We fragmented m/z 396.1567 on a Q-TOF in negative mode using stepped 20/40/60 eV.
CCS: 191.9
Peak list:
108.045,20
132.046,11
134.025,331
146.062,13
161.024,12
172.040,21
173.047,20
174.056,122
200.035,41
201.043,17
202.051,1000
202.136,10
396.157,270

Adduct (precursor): [M-H]-. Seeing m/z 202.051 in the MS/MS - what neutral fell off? C10H14N2O2. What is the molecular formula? C21H23N3O5. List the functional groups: amide; benzene ring; pyrrolidine; furan. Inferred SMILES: O=C(Nc1cccc(OCC(=O)N2CCCC2C(=O)NC2CC2)c1)c1ccco1.
